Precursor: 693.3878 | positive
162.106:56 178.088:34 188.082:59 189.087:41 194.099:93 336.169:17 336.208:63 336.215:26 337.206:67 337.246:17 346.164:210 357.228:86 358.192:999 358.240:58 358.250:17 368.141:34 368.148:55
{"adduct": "[2M+Na]+", "formula": "C18H26FN3O2", "rdbe": "7", "groups": "amide; secondary amine; tertiary amine; benzene ring; piperidine; morpholine; aryl fluoride", "smiles": "CNC1CCCN(C(=O)C(c2ccccc2F)N2CCOCC2)C1", "instrument": "Bruker timsTOF Pro 2", "collision_energy": "stepped 20/40/60 eV", "ccs": "253.2"}
